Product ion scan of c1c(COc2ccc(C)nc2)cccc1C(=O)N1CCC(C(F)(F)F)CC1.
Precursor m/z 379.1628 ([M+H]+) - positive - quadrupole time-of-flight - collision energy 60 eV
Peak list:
M (5–30 %): 89.039 [C7H5+] 90.047 [C7H6+] 118.042
S (> 30 %): 91.055 119.050
CCS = 184.9
